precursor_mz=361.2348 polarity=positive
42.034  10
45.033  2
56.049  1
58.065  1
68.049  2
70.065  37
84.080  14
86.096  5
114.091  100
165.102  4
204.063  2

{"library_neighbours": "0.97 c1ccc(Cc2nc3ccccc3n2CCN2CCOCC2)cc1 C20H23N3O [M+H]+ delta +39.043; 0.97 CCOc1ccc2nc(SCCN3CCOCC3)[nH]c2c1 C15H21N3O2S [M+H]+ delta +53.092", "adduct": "[M+H]+", "candidate_formulas": "C18H28N6O2 (+0.4 ppm), C13H28F4N6O (+4.0 ppm), C17H32N2O6 (+4.1 ppm), C16H33N4O3P (-4.2 ppm); 15 CHNOPSFCl formulas within 5 ppm", "formula": "C18H28N6O2", "fragments": "114.091 C6H12NO+; 84.080 C5H10N+; 70.065 C4H8N+", "smiles": "Cn1cc(C(=O)Nc2cnn(CCN3CCOCC3)c2)c(C(C)(C)C)n1", "instrument": "Orbitrap ID-X", "collision_energy": "NCE 60%"}
